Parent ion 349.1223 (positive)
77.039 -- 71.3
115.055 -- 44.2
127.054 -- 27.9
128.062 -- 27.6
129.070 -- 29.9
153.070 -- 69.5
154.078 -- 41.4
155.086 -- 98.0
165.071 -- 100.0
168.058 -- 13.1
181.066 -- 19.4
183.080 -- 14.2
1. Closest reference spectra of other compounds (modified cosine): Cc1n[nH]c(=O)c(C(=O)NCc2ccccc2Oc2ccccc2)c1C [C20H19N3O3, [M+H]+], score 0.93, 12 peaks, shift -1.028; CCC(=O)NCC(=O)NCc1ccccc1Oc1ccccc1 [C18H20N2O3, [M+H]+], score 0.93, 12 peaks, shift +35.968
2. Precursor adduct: [M+H]+
3. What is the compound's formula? C17H20N2O4S
4. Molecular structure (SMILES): CN(CC(=O)NCc1ccccc1Oc1ccccc1)S(C)(=O)=O
5. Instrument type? Bruker timsTOF Pro 2
6. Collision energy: 60 eV
7. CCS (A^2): 180.9
